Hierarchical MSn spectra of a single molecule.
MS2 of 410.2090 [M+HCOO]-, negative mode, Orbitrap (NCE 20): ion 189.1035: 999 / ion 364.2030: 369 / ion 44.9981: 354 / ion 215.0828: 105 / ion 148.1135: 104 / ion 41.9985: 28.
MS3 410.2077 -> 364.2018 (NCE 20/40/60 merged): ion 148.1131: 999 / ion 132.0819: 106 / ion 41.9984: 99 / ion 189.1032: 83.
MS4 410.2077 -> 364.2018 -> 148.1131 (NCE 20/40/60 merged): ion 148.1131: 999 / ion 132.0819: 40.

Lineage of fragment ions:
C23H28N3O4- -(CH2O2)-> C22H26N3O2- -(C12H12N2O2)-> C10H14N-
{"formula": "C22H27N3O2", "smiles": "CC(C)(C)c1ccc(NC(=O)NCC2CC(=O)N(c3ccccc3)C2)cc1"}
